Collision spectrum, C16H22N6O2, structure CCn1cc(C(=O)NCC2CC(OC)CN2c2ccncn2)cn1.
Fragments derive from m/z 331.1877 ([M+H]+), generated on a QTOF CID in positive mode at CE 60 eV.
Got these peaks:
(80.038, 3) | (82.066, 2) | (95.025, 100) | (108.056, 7) | (110.048, 4) | (120.057, 19) | (123.056, 36) | (133.076, 3) |
(136.051, 3) | (137.059, 6) | (160.087, 7)
CCS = 184.4
